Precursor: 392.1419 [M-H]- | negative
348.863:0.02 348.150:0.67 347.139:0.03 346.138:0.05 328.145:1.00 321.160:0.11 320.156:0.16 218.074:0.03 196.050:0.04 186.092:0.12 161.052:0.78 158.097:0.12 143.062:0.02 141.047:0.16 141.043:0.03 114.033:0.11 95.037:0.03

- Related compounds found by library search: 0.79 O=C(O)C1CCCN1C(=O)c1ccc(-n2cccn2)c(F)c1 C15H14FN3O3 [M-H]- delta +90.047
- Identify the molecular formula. C22H20FN3O3
- In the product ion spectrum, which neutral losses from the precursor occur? CO2 (carbon dioxide) to 348.150; CH2O2 (formic acid (or H2O + CO)) to 346.138
- Enter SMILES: O=C(c1ccc(-n2cccn2)c(F)c1)N1CCC(C(=O)O)(c2ccccc2)CC1
- MS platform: Bruker timsTOF Pro 2
- CE: stepped 20/40/60 eV
- Collision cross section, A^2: 228.2
